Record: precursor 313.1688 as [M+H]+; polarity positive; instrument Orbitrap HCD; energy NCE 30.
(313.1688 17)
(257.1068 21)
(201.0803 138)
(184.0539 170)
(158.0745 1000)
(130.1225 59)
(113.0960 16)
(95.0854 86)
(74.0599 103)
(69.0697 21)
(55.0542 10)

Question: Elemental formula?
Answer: C14H24N4O2S
Question: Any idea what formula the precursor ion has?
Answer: C14H25N4O2S+
Question: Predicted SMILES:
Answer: CC1(C)CC(NC(=O)Nc2nnc(C(C)(C)C)s2)CCO1
